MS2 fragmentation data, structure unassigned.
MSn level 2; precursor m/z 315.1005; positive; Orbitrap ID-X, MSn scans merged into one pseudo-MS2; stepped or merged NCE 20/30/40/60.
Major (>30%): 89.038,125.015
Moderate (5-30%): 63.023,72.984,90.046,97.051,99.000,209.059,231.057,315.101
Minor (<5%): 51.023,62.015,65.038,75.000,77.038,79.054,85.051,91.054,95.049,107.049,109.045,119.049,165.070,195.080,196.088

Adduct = [M+H]+
Formula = C16H15ClN4O
Smiles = Clc1cccc(COc2ccccc2CNc2ncn[nH]2)c1
